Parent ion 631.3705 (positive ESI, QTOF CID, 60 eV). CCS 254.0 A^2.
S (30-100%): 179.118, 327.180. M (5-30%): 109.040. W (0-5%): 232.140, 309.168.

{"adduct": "[2M+Na]+", "formula": "C16H24N4O2", "precursor_ion": "C32H48N8NaO4+", "fragments": "327.180 C16H24N4NaO2+; 179.118 C10H15N2O+; 109.040 C5H5N2O+", "smiles": "CCC(CC)n1nc(C(=O)N(C)Cc2cc(C)on2)cc1C", "name": "N,5-dimethyl-N-[(5-methyl-1,2-oxazol-3-yl)methyl]-1-(pentan-3-yl)-1H-pyrazole-3-carboxamide"}
